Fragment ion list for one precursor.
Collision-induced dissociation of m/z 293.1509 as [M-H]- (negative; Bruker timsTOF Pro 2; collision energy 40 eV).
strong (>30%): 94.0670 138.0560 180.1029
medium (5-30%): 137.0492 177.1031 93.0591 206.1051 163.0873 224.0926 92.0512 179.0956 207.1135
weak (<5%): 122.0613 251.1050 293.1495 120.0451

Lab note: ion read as [M-H]-, so M = 293.1509 + 1.0073 = 294.1582 Da.
Accurate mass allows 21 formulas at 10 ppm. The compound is C15H22N2O4 (+0.7 ppm, 6 rings plus double bonds).
Top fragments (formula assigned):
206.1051 C11H14N2O2-, loss of C4H7O2
180.1029 C10H14NO2-, loss of C5H7NO2
177.1031 C10H13N2O-, loss of C5H8O3
138.0560 C7H8NO2-, loss of C8H13NO2
137.0492 C7H7NO2-, loss of C8H14NO2
94.0670 C6H8N-, loss of C9H13NO4
93.0591 C6H7N-, loss of C9H14NO4
Parts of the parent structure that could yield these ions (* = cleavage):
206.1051 *c1c(C)[nH]c(C(=O)N2CCOCC2)c1C
180.1029 *c1[nH]c(C)c(C(=O)OC(C)C)c1C
138.0560 *OC(=O)c1c(C)[nH]c(*)c1C
137.0492 *OC(=O)c1c(C)[nH]c(*)c1C
The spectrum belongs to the C15H22N2O4 compound Cc1[nH]c(C(=O)N2CCOCC2)c(C)c1C(=O)OC(C)C.
